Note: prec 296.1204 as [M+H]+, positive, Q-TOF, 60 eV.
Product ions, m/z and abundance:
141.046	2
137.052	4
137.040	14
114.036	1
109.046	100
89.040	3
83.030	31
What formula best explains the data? C17H14FN3O
Suggested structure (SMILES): Cc1cc(C(=O)Nc2c[nH]nc2-c2ccccc2)ccc1F
